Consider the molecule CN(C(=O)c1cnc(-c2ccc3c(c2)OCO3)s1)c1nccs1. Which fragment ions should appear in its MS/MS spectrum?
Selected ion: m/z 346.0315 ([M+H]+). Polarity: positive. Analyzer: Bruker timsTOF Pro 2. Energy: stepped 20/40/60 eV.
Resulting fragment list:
above 30% of base peak: [147.0320,199.0004,204.0121,232.0071]
5-30%: [127.0333,146.0241,171.0049,206.0093,234.0036,346.0321]
below 5%: [200.9968,245.0385]
Ion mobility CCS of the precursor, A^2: 177.3
